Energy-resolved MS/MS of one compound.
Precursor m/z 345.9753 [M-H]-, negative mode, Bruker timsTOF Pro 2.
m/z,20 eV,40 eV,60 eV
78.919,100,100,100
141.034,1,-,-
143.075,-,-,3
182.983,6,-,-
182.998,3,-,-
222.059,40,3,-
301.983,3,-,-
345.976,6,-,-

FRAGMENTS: 222.059 C11H12NO2S-; 78.919 Br-
FORMULA: C12H14BrNO4S
SMILES: Cc1ccc(S(=O)(=O)NC2(CC(=O)O)CC2)c(Br)c1
NAME: 2-[1-(2-bromo-4-methylbenzenesulfonamido)cyclopropyl]acetic acid
